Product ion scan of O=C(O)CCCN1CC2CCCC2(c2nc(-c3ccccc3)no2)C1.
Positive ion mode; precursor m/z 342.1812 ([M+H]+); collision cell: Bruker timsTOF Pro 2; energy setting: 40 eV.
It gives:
79.0547 | 87 C6H7+; 81.0702 | 223 C6H9+; 87.0443 | 310 C4H7O2+; 93.0704 | 126 C7H9+; 98.0608 | 178 C5H8NO+; 109.0650 | 100; 110.0969 | 999 C7H12N+; 116.0711 | 66 C5H10NO2+;
138.0919 | 43 C8H12NO+; 178.1234 | 223 C11H16NO+; 196.1337 | 670 C11H18NO2+; 224.1287 | 689
Ion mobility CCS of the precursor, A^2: 179.4
